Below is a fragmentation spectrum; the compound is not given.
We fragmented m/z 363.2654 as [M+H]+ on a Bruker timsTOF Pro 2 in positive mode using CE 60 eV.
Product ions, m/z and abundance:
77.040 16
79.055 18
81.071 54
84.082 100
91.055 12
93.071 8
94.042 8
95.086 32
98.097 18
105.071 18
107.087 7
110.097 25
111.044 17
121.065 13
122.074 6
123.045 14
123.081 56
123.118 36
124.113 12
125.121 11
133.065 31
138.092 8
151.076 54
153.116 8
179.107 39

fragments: 179.107 C11H15O2+, 151.076 C9H11O2+, 123.081 C8H11O+, 84.082 C5H10N+, 81.071 C6H9+
diagnostic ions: 84.082 = tetrahydropyridinium (piperidine type)
formula: C21H34N2O3
groups: amide; secondary amine; benzene ring; piperidine
name: 2-(4-ethoxyphenoxy)-2-methyl-N-(2,2,6,6-tetramethylpiperidin-4-yl)propanamide
smiles: CCOc1ccc(OC(C)(C)C(=O)NC2CC(C)(C)NC(C)(C)C2)cc1
